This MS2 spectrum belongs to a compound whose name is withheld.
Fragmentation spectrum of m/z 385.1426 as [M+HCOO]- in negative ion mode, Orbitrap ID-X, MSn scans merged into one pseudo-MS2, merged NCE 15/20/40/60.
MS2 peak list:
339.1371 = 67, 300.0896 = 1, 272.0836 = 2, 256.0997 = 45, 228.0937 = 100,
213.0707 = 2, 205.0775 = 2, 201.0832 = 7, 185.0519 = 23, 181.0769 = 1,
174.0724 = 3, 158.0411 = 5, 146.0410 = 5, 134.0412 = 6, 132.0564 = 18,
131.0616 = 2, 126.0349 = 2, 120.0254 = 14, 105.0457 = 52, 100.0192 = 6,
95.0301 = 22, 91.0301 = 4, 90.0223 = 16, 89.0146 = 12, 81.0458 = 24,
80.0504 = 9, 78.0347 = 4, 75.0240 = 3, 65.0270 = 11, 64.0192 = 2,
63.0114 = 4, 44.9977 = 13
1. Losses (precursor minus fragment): CH2O2 (formic acid from the adduct) to 339.1371
2. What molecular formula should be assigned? C17H17FN6O
3. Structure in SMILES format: Cn1cc(-c2cn(C(C(=O)NC3CC3)c3ccc(F)cc3)nn2)cn1
